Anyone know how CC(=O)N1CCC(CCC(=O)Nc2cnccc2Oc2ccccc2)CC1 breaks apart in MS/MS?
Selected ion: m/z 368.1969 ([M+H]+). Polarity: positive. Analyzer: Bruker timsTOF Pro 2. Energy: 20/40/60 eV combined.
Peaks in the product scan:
82.0287	2	C4H4NO+
94.0526	2	C5H6N2+
95.0857	2	C7H11+
104.0494	3	C7H6N+
110.0475	2	C5H6N2O+
111.0551	3	C5H7N2O+
122.0966	12	C8H12N+
140.1075	27	C8H14NO+
187.0872	100	C11H11N2O+
326.1857	4	C19H24N3O2+
368.1971	92	C21H26N3O3+
Collision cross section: 188.2
